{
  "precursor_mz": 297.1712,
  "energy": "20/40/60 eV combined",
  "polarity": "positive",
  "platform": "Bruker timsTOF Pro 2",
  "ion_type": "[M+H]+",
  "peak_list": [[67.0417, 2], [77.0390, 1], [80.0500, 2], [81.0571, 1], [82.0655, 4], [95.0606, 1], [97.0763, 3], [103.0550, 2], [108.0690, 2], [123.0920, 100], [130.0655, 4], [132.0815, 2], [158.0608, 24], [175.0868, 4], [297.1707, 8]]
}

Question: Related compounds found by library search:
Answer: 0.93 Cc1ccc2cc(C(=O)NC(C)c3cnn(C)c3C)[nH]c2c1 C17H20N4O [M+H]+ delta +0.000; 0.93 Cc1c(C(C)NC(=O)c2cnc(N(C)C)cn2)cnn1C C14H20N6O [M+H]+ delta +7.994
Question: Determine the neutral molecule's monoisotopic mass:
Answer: 296.1637
Question: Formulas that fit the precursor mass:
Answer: C17H20N4O (+0.7 ppm), C16H24O5 (+5.2 ppm), C16H25ClN2O (-5.5 ppm), C11H22F2N4O3 (-7.0 ppm); 20 CHNOPSFCl formulas within 10 ppm
Question: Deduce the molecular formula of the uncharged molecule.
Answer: C17H20N4O
Question: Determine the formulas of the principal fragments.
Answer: 175.0868 C10H11N2O+, 158.0608 C10H8NO+, 130.0655 C9H8N+, 123.0920 C7H11N2+
Question: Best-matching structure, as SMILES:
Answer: Cc1c(C(C)NC(=O)c2cn(C)c3ccccc23)cnn1C
